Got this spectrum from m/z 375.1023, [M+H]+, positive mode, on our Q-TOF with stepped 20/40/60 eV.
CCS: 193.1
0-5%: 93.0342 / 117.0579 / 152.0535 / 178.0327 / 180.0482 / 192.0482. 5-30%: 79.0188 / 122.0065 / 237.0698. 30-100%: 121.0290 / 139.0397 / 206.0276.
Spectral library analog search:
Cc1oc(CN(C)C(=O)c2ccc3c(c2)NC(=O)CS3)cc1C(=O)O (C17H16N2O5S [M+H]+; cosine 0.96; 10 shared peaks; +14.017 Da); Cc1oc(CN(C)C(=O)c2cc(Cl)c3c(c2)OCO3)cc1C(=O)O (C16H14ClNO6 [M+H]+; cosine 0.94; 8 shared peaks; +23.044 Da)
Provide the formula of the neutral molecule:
C18H18N2O5S
What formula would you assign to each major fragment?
206.0276 C10H8NO2S+; 139.0397 C7H7O3+; 121.0290 C7H5O2+
Annotated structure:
Cc1oc(CN(C)C(=O)c2ccc3c(c2)NC(=O)C(C)S3)cc1C(=O)O
